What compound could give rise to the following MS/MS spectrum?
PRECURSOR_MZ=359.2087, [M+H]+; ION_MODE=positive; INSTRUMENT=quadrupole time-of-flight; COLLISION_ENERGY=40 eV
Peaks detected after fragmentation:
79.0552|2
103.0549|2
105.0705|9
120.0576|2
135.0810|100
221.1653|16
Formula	C19H26N4O3
Smiles	COc1ccc(CCN2CCN(C(=O)NCc3cc(C)on3)CC2)cc1
